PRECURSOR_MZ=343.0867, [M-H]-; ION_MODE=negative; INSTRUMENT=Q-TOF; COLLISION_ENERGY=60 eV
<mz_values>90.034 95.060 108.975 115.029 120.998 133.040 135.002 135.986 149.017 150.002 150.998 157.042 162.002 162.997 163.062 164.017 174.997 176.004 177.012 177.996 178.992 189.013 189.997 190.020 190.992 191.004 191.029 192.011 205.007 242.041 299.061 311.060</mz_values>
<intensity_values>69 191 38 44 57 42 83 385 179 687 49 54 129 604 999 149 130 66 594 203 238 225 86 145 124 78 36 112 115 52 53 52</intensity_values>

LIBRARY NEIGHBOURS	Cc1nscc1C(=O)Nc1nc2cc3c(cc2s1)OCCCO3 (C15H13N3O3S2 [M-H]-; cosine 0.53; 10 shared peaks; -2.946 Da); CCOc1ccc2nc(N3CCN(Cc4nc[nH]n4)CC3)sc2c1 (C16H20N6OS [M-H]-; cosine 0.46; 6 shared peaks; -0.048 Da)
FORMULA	C16H16N4O3S
FRAGMENTS	177.012 C8H5N2OS-; 162.997 C7H3N2OS-; 150.002 C7H4NOS-
SMILES	Cc1cc(C(=O)Nc2nc3cc4c(cc3s2)OCCCO4)n(C)n1
